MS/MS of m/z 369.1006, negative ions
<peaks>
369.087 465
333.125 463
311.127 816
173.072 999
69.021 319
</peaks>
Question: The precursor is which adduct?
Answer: [M+Cl]-
Question: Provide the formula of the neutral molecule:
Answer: C20H18N2O3
Question: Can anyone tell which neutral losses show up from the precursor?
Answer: ClH (hydrogen chloride) to 333.125
Question: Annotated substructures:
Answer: amide, benzene ring, furan
Question: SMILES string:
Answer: Cc1ccc(NC(=O)c2ccco2)cc1NC(=O)Cc1ccccc1
Question: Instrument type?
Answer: Orbitrap ID-X
Question: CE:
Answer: 20% (normalized)
